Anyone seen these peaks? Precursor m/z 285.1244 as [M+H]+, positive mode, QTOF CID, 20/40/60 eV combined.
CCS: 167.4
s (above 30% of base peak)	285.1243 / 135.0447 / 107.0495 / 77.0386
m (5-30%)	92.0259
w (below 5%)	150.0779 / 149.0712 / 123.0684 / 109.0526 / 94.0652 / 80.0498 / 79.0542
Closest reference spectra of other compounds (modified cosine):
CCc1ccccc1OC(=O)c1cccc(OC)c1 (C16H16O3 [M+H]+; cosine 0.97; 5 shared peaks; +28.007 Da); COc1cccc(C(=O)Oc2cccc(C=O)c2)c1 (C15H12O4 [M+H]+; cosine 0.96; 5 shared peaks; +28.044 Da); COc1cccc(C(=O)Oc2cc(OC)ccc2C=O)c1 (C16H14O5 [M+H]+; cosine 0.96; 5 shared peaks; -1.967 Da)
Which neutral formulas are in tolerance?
C11H19F3N2OS (+0.4 ppm), C16H16N2O3 (+3.6 ppm), C14H13FN6 (-5.1 ppm), C11H17ClN6O (+6.6 ppm); 32 CHNOPSFCl formulas within 10 ppm
Neutral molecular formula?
C16H16N2O3
Determine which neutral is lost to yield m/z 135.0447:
C8H10N2O
Structure, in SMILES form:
c12ncc(C)cc1N(C(=O)c1cccc(OC)c1)CCO2
